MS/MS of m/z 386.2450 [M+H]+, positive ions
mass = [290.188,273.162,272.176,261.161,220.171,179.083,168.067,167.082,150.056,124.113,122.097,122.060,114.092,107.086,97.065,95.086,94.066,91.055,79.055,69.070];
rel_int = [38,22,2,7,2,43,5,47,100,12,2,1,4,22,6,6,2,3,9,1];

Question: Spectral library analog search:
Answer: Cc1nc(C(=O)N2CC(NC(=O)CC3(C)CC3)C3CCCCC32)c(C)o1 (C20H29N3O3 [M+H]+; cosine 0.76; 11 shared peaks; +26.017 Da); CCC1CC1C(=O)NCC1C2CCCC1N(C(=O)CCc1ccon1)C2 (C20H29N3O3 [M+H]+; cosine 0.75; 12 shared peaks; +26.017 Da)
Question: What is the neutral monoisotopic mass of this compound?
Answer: 385.2365
Question: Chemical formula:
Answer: C22H31N3O3
Question: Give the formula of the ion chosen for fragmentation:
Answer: C22H32N3O3+
Question: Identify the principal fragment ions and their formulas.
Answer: 179.083 C9H11N2O2+, 167.082 C8H11N2O2+, 150.056 C8H8NO2+
Question: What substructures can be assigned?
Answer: amide; pyrrolidine
Question: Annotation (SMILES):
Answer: CC1CC(C(=O)NCC23CCCC2N(C(=O)c2coc(CC4CC4)n2)CC3)C1
Question: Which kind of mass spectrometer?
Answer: Bruker timsTOF Pro 2
Question: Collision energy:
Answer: 40 eV
Question: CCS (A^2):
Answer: 194.6
